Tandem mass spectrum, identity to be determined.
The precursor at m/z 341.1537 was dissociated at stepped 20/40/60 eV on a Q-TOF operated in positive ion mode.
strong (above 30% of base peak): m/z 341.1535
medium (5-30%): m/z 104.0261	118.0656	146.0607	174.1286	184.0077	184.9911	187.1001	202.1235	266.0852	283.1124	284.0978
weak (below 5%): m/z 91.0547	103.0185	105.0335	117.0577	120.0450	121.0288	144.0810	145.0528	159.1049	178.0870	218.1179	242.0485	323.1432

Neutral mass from [M+H]+: 341.1537 - 1.0073 = 340.1464 Da.
With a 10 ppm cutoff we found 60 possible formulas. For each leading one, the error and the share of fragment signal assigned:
C15H22FN4O2P -0.1 ppm, 99%
C16H22ClFN4O -0.6 ppm, 99%
C14H18F2N6O2 +1.5 ppm, 95%
C17H20N6S -1.7 ppm, 96%
C16H24N2O4S +2.2 ppm, 100%
In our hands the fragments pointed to C16H24N2O4S: +2.2 ppm, RDBE 6.
The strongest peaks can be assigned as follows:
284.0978 C13H18NO4S+, loss of C3H7N
283.1124 C13H19N2O3S+, loss of C3H6O
266.0852 C13H16NO3S+, loss of C3H9NO
202.1235 C13H16NO+, loss of C3H9NO3S
187.1001 C12H13NO+, loss of C4H12NO3S
184.0077 C7H6NO3S+, loss of C9H19NO
174.1286 C12H16N+, loss of C4H9NO4S
146.0607 C9H8NO+, loss of C7H17NO3S
104.0261 C7H4O+, loss of C9H21N2O3S
Explained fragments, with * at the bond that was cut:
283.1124 *NS(=O)(=O)c1ccc(C(=O)N2CCC(C)(C)C2)cc1
266.0852 *S(=O)(=O)c1ccc(C(=O)N2CCC(C)(C)C2)cc1
202.1235 *c1ccc(C(=O)N2CCC(C)(C)C2)cc1
184.0077 *NS(=O)(=O)c1ccc(C(*)=O)cc1
Solution: 4-(3,3-dimethylpyrrolidine-1-carbonyl)-N-(1-hydroxypropan-2-yl)benzene-1-sulfonamide (C16H24N2O4S), SMILES CC1(C)CCN(C(=O)c2ccc(S(=O)(=O)NC(C)CO)cc2)C1.
